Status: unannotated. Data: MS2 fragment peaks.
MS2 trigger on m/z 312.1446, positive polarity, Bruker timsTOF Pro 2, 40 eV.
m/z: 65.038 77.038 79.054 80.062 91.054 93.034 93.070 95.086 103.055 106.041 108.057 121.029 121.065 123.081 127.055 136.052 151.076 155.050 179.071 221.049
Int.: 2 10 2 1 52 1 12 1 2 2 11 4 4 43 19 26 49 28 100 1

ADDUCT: [M+H]+
NEUTRAL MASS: 311.1369
PRECURSOR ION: C15H22NO6+
FRAGMENTS: 179.071 C10H11O3+, 151.076 C9H11O2+, 91.054 C7H7+
DIAGNOSTIC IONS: 77.038 = phenyl
FORMULA: C15H21NO6
RDBE: 6
GROUPS: carboxylic acid; amide; methoxy; benzene ring
SMILES: COCCN(CC(=O)O)C(=O)c1cc(OC)c(C)c(OC)c1
